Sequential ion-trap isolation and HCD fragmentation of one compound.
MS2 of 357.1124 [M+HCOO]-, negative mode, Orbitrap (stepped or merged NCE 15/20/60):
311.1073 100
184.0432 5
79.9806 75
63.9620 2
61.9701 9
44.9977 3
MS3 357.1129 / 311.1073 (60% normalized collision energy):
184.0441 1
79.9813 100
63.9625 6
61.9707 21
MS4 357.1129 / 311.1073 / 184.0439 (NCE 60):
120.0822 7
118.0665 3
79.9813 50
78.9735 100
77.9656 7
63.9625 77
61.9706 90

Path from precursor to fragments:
C15H21N2O6S-, minus CH2O2 gives C14H19N2O4S-, minus C6H9NO2 gives C8H10NO2S-
1. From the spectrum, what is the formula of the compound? C14H20N2O4S
2. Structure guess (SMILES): Cc1cc(S(N)(=O)=O)cc(C(=O)NCC2CCCO2)c1C
